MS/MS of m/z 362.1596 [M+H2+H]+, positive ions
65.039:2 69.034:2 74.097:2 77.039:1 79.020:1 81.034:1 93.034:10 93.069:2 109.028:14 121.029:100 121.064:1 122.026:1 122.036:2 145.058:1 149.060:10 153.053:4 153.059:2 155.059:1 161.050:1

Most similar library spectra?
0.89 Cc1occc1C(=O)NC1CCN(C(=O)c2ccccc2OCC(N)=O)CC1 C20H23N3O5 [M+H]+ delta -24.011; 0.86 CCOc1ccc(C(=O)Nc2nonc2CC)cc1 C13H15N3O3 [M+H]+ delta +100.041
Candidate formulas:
C19H21NO6 (-0.6 ppm), C12H18FN7O5 (+3.7 ppm), C15H22F5NOS (+6.8 ppm), C16H26Cl2F3N (-7.7 ppm); 72 CHNOPSFCl formulas within 10 ppm
What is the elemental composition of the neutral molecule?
C19H21NO6
Main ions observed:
149.060 C9H9O2+; 121.029 C7H5O2+; 109.028 C6H5O2+; 93.034 C6H5O+
What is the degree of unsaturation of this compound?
10
Assigned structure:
COC(=O)c1cc(CN(C)C(=O)C2Oc3ccccc3OC2C)oc1C
MS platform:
Bruker timsTOF Pro 2
Energy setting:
60 eV
Collision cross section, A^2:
183.2
